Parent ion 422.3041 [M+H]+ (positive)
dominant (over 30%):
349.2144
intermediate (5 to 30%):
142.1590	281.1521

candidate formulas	C23H39F4NO (+0.1 ppm), C21H44FN3S2 (+1.8 ppm), C26H38F3N (+2.8 ppm), C24H35N7 (+3.4 ppm); 17 CHNOPSFCl formulas within 5 ppm
formula	C24H35N7
precursor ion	C24H36N7+
smiles	CCN(CC)CCCC(C)Nc1nc(C)cc(Nc2ccc3nc(C)cc(N)c3c2)n1
instrument	Orbitrap ID-X
collision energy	45% (normalized)
